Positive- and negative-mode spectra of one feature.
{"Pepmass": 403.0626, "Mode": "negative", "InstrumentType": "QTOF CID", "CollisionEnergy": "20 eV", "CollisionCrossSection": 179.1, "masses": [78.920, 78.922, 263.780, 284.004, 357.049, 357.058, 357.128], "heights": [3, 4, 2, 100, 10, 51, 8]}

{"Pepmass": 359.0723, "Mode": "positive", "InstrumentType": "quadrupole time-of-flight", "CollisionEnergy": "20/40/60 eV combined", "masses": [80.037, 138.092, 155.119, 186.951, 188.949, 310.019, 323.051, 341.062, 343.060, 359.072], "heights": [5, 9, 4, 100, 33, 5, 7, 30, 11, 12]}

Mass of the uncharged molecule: 358.0644 from 403.0626 as [M+HCOO]-; 358.0650 from 359.0723 as [M+H]+.
{"formula": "C13H19BrN4O3", "fragments": "from the [M+HCOO]- precursor, 357.058 C13H18BrN4O3-; 284.004 C10H11BrN3O2-; 78.920 Br-", "smiles": "n1c(C(=O)N2CCCC(O)(CC(=O)NC)C2)c(Br)cn1C", "name": "2-[1-(4-bromo-1-methyl-1H-pyrazole-3-carbonyl)-3-hydroxypiperidin-3-yl]-N-methylacetamide"}
